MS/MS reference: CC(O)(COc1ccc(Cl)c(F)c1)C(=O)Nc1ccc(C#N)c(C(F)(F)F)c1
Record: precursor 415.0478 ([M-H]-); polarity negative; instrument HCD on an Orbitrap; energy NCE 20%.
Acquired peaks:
144.9857	999	C6H3ClFO-
415.0464	223	C18H12ClF4N2O3-
269.0531	120
241.0584	116
185.0325	41	C8H4F3N2-
